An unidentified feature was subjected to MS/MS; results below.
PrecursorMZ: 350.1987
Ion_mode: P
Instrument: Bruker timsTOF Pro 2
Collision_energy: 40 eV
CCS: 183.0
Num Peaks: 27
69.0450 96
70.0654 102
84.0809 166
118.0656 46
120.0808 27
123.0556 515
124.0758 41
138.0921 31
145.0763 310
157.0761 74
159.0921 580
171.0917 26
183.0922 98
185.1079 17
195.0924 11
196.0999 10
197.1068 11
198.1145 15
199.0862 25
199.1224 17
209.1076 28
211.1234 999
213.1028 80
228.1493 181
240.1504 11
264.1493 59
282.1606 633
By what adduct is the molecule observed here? [M+H]+
What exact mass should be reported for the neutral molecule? 349.1903
Give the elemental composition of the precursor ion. C20H24N5O+
Dominant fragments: 282.1606 C17H20N3O+, 211.1234 C14H15N2+, 159.0921 C10H11N2+, 145.0763 C9H9N2+, 123.0556 C6H7N2O+
Which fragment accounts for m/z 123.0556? C6H7N2O+
Loss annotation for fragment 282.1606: C3H4N2
Indicative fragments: 84.0809 = tetrahydropyridinium (piperidine type)
Deduce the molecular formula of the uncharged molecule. C20H23N5O
Sum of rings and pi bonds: 12
Which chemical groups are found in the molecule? amide, benzene ring, piperidine, imidazole, pyrazole
Inferred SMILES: O=C(CCn1cccn1)N1CCCCC1c1nc(-c2ccccc2)c[nH]1
